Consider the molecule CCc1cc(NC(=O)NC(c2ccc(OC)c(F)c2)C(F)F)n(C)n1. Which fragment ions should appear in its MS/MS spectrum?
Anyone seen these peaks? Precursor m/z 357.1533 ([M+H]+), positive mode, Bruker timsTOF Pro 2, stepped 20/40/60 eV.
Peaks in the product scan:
data = {81.045: 2, 96.057: 5, 97.066: 2, 98.072: (8, "C4H8N3+"), 111.080: 6, 124.051: 18, 126.103: (48, "C6H12N3+"), 152.083: 100, 357.154: (68, "C16H20F3N4O2+")}
Ion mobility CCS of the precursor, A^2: 185.8
